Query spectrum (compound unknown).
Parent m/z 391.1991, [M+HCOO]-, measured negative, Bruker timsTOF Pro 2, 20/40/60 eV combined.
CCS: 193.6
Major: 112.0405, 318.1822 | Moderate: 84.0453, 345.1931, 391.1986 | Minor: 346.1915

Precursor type [M+HCOO]-; M(neutral) = 391.1991 - 44.9982 = 346.2009 Da.
10 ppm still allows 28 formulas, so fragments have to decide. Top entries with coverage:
C18H26N4O3 +1.2 ppm, 100%
C16H23FN8 -6.0 ppm, 100%
C18H26F4N2 -6.7 ppm, 100%
The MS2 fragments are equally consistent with C18H26N4O3 and with C16H23FN8; C18H26N4O3 is the formula (+1.2 ppm, RDBE 8).
Going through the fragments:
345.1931 C18H25N4O3-, loss of formic acid from the adduct (CH2O2)
318.1822 C17H24N3O3-, loss of C2H3NO2
112.0405 C5H6NO2-, loss of C14H21N3O3
84.0453 C4H6NO-, loss of C15H21N3O4
Compound: CNC(=O)C1CC(=O)N(C2CN(C(=O)CC3(C#N)CCCCC3)C2)C1; Formula: C18H26N4O3
